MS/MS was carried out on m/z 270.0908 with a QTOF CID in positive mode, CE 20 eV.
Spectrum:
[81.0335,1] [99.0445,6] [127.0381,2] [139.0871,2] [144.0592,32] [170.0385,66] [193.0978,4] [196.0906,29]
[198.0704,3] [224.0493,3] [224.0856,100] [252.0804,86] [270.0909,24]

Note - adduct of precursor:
[M+H]+
Exact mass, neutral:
269.0834
Formula:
C11H15N3O3S
Write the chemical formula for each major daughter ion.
252.0804 C11H14N3O2S+; 224.0856 C10H14N3OS+; 170.0385 C6H8N3OS+
Neutral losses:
H2O (water) to 252.0804; CH2O2 (formic acid (or H2O + CO)) to 224.0856
Annotated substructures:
carboxylic acid; amide
Give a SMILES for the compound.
CCCc1nnc(NC(=O)C2CCC2C(=O)O)s1
